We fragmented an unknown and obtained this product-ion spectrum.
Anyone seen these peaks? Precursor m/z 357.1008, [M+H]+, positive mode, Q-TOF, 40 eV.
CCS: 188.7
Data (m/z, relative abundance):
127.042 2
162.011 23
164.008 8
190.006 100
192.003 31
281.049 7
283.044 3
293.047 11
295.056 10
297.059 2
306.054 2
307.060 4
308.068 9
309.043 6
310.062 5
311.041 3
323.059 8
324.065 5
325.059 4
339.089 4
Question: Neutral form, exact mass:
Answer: 356.0928
Question: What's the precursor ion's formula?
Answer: C19H18ClN2O3+
Question: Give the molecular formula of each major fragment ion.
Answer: 293.047 C17H10ClN2O+, 190.006 C10H5ClNO+, 162.011 C9H5ClN+
Question: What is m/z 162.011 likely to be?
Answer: C9H5ClN+
Question: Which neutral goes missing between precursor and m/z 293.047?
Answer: C2H8O2
Question: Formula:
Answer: C19H17ClN2O3
Question: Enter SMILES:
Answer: COc1cc(C)c(NC(=O)c2cc(Cl)cc3cccnc23)cc1OC
